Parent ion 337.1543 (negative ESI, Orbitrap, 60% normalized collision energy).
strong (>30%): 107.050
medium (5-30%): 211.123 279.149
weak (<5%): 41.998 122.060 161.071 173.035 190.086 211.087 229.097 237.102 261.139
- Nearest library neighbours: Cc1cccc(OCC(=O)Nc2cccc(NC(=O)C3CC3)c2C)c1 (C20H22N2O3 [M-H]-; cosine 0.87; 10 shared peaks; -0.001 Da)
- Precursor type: [M-H]-
- Formula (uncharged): C20H22N2O3
- Which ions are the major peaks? 279.149 C18H19N2O-; 211.123 C14H15N2-; 161.071 C9H9N2O-; 107.050 C7H7O-
- Precursor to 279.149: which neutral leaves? C2H2O2
- Tentative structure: Cc1ccc(NC(=O)COc2ccccc2C)cc1NC(=O)C1CC1
